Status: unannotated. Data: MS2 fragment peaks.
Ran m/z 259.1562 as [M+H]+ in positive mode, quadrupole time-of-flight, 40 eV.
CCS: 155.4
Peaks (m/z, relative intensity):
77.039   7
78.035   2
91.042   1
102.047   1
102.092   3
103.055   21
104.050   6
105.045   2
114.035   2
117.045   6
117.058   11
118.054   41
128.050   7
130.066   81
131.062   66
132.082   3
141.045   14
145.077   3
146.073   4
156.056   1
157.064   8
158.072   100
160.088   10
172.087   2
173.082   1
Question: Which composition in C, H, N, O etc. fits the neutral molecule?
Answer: C14H18N4O
Question: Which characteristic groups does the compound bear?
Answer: secondary amine; pyridine; pyrazole
Question: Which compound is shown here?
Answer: [(oxolan-3-yl)methyl]({[3-(pyridin-3-yl)-1H-pyrazol-4-yl]methyl})amine
Question: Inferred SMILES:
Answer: c1cncc(-c2n[nH]cc2CNCC2CCOC2)c1
